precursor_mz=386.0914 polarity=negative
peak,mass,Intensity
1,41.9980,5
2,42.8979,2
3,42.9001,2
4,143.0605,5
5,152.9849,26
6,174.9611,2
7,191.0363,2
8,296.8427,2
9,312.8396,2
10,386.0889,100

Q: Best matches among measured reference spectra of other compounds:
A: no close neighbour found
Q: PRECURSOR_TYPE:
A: [M-H]-
Q: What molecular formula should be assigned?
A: C19H18ClN3O4
Q: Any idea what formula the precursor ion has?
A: C19H17ClN3O4-
Q: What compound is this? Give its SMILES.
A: O=C1Nc2nc(Cl)ccc2C2(CCN(C(=O)OCc3ccccc3)CC2)O1
Q: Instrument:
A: Orbitrap ID-X
Q: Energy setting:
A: NCE 20%
